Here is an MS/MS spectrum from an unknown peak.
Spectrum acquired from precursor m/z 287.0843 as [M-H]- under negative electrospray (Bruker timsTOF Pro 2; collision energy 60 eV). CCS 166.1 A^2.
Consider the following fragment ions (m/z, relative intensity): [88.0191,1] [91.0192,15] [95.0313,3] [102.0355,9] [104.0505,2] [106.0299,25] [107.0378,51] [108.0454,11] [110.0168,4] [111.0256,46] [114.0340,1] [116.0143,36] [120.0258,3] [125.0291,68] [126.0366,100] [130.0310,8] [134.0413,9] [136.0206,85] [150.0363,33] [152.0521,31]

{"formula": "C15H13FN2O3", "smiles": "Cc1cc(=O)[nH]cc1C(=O)N1CCOc2cc(F)ccc21"}
